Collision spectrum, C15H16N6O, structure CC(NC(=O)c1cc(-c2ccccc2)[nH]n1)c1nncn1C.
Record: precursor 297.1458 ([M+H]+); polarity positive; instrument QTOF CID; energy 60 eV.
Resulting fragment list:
Dominant: 115.055 116.050 171.056
Intermediate: 84.056 89.039 110.072 143.061
Minor: 77.039 91.055
Ion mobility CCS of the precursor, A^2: 174.3
